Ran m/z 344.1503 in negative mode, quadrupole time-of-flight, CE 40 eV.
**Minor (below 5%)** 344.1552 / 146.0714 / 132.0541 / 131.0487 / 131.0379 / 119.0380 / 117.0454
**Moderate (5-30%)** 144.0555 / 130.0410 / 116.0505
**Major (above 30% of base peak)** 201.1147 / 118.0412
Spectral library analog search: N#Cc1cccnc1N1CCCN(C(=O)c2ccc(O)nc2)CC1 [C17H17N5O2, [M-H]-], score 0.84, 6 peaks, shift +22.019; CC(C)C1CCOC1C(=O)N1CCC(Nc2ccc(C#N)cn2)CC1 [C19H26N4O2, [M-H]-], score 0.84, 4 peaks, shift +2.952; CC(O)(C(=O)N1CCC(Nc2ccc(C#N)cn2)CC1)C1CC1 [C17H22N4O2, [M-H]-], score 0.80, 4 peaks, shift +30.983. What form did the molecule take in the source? [M-H]-. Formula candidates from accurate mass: C20H19N5O (-4.0 ppm), C23H23NS (+7.1 ppm), C15H19N7O3 (+7.6 ppm), C15H27N3O2S2 (+9.0 ppm); 50 CHNOPSFCl formulas within 10 ppm. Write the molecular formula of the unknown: C20H19N5O. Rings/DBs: 14. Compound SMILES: N#Cc1cccnc1N1CCCN(C(=O)c2c[nH]c3ccccc23)CC1.
